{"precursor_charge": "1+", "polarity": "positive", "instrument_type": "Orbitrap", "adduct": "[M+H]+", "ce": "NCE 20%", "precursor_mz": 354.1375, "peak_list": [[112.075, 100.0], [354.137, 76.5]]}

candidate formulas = C17H21ClFN3O2 (-1.2 ppm), C8H23ClF2N7O2P (-1.5 ppm), C12H24ClF4N3S (-3.8 ppm); 33 CHNOPSFCl formulas within 5 ppm
formula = C17H21ClFN3O2
rdbe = 8
smiles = O=C1CCCN1CCN1CCN(C(=O)c2ccc(Cl)cc2F)CC1
